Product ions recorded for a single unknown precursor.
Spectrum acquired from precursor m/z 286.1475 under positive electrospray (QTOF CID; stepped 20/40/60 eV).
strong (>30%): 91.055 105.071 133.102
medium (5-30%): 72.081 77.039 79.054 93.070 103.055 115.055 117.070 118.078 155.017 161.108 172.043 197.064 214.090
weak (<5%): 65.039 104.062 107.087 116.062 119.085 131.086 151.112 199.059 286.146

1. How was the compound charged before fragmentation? [M+H]+
2. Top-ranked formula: C14H23NO3S
3. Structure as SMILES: CCC(CO)NS(=O)(=O)c1cc(C(C)C)ccc1C
